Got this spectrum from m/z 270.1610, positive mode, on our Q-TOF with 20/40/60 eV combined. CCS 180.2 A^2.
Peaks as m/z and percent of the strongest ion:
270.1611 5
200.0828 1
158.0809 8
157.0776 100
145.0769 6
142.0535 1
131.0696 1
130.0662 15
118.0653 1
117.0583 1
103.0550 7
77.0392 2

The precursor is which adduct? [M+H]+
Neutral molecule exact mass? 269.1528
Calculated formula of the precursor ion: C16H20N3O+
Major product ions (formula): 157.0776 C10H9N2+; 145.0769 C9H9N2+; 130.0662 C9H8N+
Note: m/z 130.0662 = C9H8N+
Neutral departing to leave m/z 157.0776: C6H11NO
Any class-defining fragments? 77.0392 = phenyl
Determine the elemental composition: C16H19N3O
Degrees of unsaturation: 9
Functional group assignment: amide; benzene ring; imidazole
SMILES: CC1(CC(=O)NCc2ccc(-c3c[nH]cn3)cc2)CC1
What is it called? N-{[4-(1H-imidazol-4-yl)phenyl]methyl}-2-(1-methylcyclopropyl)acetamide
